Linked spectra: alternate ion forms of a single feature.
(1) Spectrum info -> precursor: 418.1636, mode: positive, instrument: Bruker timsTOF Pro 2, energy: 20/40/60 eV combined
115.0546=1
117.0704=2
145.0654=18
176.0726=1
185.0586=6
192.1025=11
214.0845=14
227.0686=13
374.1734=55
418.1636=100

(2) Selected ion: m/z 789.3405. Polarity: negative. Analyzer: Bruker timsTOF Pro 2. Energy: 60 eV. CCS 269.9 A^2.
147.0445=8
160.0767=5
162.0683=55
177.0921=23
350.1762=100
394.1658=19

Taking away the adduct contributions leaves 395.1744 from 418.1636 as [M+Na]+; 395.1739 from 789.3405 as [2M-H]-.
1. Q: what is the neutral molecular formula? C23H25NO5
2. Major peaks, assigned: from the [M+Na]+ precursor, 374.1734 C22H25NNaO3+, 227.0686 C12H12NaO3+, 214.0845 C11H13NNaO2+, 192.1025 C11H14NO2+, 145.0654 C10H9O+
3. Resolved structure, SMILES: COc1cc2c(cc1OC)C(CC(=O)O)N(C(=O)c1ccc3c(c1)CCC3)CC2
4. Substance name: 2-[2-(2,3-dihydro-1H-indene-5-carbonyl)-6,7-dimethoxy-1,2,3,4-tetrahydroisoquinolin-1-yl]acetic acid
